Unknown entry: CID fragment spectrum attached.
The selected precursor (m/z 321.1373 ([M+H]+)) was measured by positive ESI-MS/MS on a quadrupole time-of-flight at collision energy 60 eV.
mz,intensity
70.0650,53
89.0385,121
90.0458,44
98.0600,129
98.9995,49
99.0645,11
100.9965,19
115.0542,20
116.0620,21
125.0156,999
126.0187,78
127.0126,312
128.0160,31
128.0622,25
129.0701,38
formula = C17H21ClN2O2
smiles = O=C1CCCC(C(=O)NCC2(c3ccc(Cl)cc3)CCC2)N1
